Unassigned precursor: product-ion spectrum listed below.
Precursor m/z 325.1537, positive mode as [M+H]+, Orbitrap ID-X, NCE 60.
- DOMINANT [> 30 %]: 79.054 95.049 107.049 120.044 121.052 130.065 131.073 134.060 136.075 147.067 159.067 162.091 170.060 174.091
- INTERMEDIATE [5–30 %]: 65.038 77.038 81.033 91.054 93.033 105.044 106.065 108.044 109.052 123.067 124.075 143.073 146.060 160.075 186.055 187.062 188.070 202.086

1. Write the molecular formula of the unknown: C19H20N2O3
2. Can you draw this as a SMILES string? COc1ccccc1NC1C=CC(=O)C1Nc1ccccc1OC
